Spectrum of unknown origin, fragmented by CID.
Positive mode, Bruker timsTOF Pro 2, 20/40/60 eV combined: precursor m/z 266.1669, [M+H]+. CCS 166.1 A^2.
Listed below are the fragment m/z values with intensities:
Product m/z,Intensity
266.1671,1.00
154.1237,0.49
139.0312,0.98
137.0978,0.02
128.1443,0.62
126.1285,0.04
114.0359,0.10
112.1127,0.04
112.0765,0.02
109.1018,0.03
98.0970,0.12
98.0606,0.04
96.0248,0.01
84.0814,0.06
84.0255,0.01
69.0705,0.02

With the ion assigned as [M+H]+, the free molecule has mass 266.1669 - 1.0073 = 265.1596.
Exam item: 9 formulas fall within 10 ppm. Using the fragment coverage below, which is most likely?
C11H21F2N3O2 -2.1 ppm, 57%
C14H20FN3O +2.2 ppm, 99%
C9H23N5O2S +9.0 ppm, 57%
Since C14H20FN3O explains more fragment intensity than any rival, it was chosen (+2.2 ppm, RDBE 6).
Given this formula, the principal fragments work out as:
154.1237 C9H16NO+, loss of C5H5FN2
139.0312 C6H4FN2O+, loss of C8H17N
128.1443 C8H18N+, loss of C6H3FN2O
98.0970 C6H12N+, loss of C8H9FN2O
84.0814 C5H10N+, loss of C9H11FN2O
Spectrum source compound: CCC1CCCN(C(=O)Nc2ccncc2F)CC1, C14H20FN3O.
